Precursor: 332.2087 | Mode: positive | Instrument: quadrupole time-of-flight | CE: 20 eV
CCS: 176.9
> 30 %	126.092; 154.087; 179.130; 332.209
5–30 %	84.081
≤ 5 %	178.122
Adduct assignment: [M+H]+
Which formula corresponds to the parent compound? C17H25N5O2
Telltale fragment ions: 84.081 = tetrahydropyridinium (piperidine type)
What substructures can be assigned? amide; piperidine
Structure, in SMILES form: CC(=O)N1CCCCC1C(=O)N1CCc2nnc(N(C)C)cc2C1
